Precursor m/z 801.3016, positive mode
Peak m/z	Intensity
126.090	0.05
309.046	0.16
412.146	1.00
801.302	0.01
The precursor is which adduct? [2M+Na]+
Empirical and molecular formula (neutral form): C17H22F3N3O4
Calculated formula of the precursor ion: C34H44F6N6NaO8+
Assign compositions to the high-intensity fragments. 126.090 C5H13NNaO+
What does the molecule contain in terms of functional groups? lactam, alcohol, urea, benzene ring, trifluoromethyl
SMILES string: CCC(CO)N(C)C(=O)NC1CCN(c2cccc(OC(F)(F)F)c2)C1=O
MS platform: Bruker timsTOF Pro 2
Collision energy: stepped 20/40/60 eV
CCS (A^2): 259.3
